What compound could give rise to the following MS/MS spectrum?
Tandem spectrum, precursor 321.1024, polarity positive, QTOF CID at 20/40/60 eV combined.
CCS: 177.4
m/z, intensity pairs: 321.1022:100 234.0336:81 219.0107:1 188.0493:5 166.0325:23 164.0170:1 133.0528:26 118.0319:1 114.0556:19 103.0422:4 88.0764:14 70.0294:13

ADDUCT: [M+H]+
FORMULA: C14H16N4O3S
SMILES: COc1cccc(-c2nsc(NC(=O)N3CCOCC3)n2)c1
